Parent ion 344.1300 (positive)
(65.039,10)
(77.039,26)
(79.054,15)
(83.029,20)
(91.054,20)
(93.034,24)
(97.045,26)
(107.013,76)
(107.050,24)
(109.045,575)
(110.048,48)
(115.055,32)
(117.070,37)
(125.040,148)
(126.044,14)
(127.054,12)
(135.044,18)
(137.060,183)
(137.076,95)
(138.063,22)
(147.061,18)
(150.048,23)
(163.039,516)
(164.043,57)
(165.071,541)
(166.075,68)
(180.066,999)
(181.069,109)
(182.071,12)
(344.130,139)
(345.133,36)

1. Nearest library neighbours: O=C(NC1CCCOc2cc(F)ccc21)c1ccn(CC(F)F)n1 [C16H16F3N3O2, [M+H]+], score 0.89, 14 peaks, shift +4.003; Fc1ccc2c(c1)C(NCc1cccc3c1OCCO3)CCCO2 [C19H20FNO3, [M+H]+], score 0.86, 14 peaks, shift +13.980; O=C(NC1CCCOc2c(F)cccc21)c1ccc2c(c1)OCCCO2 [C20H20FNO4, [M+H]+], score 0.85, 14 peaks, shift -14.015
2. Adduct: [M+H]+
3. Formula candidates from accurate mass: C14H22ClN5OS (-1.9 ppm), C19H18FNO4 (+2.1 ppm), C11H19F6NO4 (+2.6 ppm), C22H17NO3 (+5.5 ppm), C14H18F5NO3 (+5.9 ppm); 67 CHNOPSFCl formulas within 10 ppm
4. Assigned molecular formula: C19H18FNO4
5. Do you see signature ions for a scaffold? 109.045 = fluorobenzyl; 77.039 = phenyl
6. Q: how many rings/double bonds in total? 11
7. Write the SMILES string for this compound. O=C(NC1CCCOc2ccc(F)cc21)c1cccc2c1OCCO2
8. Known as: N-(7-fluoro-2,3,4,5-tetrahydro-1-benzoxepin-5-yl)-2,3-dihydro-1,4-benzodioxine-5-carboxamide
9. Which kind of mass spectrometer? Bruker timsTOF Pro 2
10. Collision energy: 20/40/60 eV combined
11. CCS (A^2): 179.5
